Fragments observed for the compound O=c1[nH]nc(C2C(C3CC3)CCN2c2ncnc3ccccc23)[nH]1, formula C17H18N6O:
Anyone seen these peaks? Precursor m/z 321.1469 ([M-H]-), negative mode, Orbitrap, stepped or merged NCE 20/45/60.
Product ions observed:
strong (>30%): 321.146 144.057
medium (5-30%): 164.083 117.045 98.036 41.998
weak (<5%): 176.083 170.072
